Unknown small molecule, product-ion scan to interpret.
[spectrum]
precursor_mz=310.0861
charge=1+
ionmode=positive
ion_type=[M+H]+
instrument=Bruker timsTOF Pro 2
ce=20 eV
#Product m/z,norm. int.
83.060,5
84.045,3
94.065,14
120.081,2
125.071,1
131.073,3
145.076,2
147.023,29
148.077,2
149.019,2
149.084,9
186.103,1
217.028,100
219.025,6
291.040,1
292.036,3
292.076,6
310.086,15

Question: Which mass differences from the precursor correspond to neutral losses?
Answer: H2O (water) to 292.076
Question: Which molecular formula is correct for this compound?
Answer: C13H15N3O4S
Question: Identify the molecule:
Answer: 2-[(5-methyl-1,2,4-oxadiazol-3-yl)methanesulfonyl]-N-phenylpropanamide
Question: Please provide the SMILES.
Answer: Cc1nc(CS(=O)(=O)C(C)C(=O)Nc2ccccc2)no1
